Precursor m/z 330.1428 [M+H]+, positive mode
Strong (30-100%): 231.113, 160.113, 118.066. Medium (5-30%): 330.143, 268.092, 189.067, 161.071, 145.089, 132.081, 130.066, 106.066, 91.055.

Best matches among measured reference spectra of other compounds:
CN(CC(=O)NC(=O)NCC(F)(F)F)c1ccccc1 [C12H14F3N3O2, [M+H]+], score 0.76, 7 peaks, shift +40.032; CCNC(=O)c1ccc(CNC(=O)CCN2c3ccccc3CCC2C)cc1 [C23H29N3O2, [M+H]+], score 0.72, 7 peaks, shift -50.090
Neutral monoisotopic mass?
329.1351
Which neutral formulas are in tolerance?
C15H18F3N3O2 (+1.3 ppm), C17H19N3O4 (-6.2 ppm), C21H16FN3 (+8.2 ppm); 48 CHNOPSFCl formulas within 10 ppm
Candidate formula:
C15H18F3N3O2
Key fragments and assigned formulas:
268.092 C12H12F2N3O2+, 231.113 C13H15N2O2+, 189.067 C10H9N2O2+, 132.081 C9H10N+, 130.066 C9H8N+, 118.066 C8H8N+, 106.066 C7H8N+, 91.055 C7H7+
Q: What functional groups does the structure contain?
amide, imide, aniline nitrogen, urea, benzene ring, trifluoromethyl
Structure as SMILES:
O=C(CN(CC1CC1)c1ccccc1)NC(=O)NCC(F)(F)F
Instrument:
Bruker timsTOF Pro 2
Which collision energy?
20/40/60 eV combined
Collision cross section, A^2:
174.6
